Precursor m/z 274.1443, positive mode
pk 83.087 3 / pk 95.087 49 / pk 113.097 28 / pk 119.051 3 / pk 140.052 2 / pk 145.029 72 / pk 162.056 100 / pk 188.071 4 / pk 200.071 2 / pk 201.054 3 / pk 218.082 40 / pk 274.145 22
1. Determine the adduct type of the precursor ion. [M+H]+
2. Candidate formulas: C16H19NO3 (+1.9 ppm), C14H21F2NS (+2.7 ppm), C10H20N5O2P (+5.7 ppm), C9H16FN7O2 (+7.6 ppm); 13 CHNOPSFCl formulas within 10 ppm
3. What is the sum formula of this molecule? C16H19NO3
4. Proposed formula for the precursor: C16H20NO3+
5. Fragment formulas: 162.056 C9H8NO2+, 145.029 C9H5O2+, 95.087 C7H11+
6. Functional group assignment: amide, benzene ring, furan
7. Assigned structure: CC1(C)CC(NC(=O)c2coc3ccccc23)CCO1
8. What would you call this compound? N-(2,2-dimethyloxan-4-yl)-1-benzofuran-3-carboxamide
9. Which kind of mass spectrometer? Bruker timsTOF Pro 2
10. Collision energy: 20 eV
11. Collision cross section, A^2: 162.6
